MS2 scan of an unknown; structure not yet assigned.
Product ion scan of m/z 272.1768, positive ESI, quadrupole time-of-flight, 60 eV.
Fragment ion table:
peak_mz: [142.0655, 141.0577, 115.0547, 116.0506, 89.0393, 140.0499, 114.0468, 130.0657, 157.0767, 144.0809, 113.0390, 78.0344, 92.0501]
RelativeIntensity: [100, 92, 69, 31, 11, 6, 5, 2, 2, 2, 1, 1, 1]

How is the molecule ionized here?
[M+H]+
Exact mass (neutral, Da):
271.1685
What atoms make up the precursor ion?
C16H22N3O+
Note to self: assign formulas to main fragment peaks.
142.0655 C10H8N+, 141.0577 C10H7N+, 140.0499 C10H6N+
Which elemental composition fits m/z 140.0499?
C10H6N+
Neutral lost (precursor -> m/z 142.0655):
C6H14N2O
Give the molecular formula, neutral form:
C16H21N3O
double_bond_equivalents:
8
Moieties:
amide, tertiary amine, benzene ring, pyridine
Give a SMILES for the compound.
CC(C)NC(=O)CN(C)Cc1ccc2ncccc2c1
